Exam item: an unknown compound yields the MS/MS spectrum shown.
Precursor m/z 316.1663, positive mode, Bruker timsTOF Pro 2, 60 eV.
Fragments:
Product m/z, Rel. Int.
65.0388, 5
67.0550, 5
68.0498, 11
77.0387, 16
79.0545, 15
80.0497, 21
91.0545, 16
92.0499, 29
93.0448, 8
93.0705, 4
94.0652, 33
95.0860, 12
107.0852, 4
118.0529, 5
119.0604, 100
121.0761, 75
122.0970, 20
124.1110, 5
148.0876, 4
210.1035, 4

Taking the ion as [M+H]+, the neutral mass is 316.1663 - 1.0073 = 315.1590 Da.
Formula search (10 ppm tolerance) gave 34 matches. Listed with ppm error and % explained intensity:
C10H21N9OS +0.1 ppm, 100%
C17H21N3O3 +2.3 ppm, 100%
C12H22ClN7O +5.0 ppm, 100%
C15H18FN7 -5.5 ppm, 100%
Product-ion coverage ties C17H21N3O3 with C15H18FN7; formula assigned as C17H21N3O3 (+2.3 ppm, RDBE 9).
Interpretation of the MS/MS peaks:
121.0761 C7H9N2+, loss of C10H13NO3
119.0604 C7H7N2+, loss of C10H15NO3
94.0652 C6H8N+, loss of C11H14N2O3
92.0499 C6H6N+, loss of C11H16N2O3
80.0497 C5H6N+, loss of C12H16N2O3
Substructures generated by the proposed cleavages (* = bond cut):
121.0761 *c1ccnc(C2CC2)n1
119.0604 *c1ccnc(C2CC2)n1
Spectrum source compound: C1N(C(=O)c2ccnc(C3CC3)n2)CC2CCCCC12C(=O)O, C17H21N3O3.
